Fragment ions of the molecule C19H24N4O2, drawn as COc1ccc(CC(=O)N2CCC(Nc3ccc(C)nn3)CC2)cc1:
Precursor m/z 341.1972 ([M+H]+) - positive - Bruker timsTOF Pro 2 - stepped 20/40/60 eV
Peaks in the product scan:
strong (>30%): 121.0651 [C8H9O+] 341.1976 [C19H25N4O2+]
medium (5-30%): 84.0808 [C5H10N+] 110.0715 [C5H8N3+] 193.1452 [C10H17N4+]
weak (<5%): 77.0386 [C6H5+] 78.0461 [C6H6+] 82.0653 [C5H8N+] 91.0543 [C7H7+] 176.1188 [C10H14N3+]
Ion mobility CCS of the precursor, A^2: 172.4
